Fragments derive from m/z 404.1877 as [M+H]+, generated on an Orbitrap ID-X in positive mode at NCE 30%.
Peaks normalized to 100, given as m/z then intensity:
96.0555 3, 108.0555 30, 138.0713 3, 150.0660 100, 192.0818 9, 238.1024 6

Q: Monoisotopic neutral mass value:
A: 403.1808
Q: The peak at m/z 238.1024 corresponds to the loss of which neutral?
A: C7H10N4O
Q: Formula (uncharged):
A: C23H22FN5O
Q: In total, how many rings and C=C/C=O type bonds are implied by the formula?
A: 15
Q: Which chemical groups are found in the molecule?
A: amide; benzene ring; indole; pyrimidine; aryl fluoride
Q: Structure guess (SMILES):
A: O=C(CCNc1ncccn1)NCC(c1ccc(F)cc1)c1c[nH]c2ccccc12
